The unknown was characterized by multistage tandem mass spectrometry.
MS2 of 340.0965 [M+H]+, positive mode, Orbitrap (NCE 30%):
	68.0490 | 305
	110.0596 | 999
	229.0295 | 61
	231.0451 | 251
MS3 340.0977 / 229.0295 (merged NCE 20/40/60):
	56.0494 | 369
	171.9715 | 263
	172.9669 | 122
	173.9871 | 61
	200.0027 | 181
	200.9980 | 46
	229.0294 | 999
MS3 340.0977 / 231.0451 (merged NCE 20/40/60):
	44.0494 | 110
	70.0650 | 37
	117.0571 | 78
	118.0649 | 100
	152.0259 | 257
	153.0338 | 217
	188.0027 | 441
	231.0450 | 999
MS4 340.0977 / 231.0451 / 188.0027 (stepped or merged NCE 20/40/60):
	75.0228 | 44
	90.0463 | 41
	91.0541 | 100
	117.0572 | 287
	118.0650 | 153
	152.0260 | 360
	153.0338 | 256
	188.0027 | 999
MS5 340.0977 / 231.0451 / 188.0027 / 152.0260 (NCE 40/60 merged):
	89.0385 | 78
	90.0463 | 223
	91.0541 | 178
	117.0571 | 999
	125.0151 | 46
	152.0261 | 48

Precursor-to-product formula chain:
C16H20Cl2N3O+, minus C6H9NO gives C10H11Cl2N2+
C16H20Cl2N3O+, minus C6H7NO gives C10H13Cl2N2+, minus C2H5N gives C8H8Cl2N+, minus ClH gives C8H7ClN+
{"formula": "C16H19Cl2N3O", "smiles": "Cc1noc(C)c1CN1CCN(c2cccc(Cl)c2Cl)CC1"}
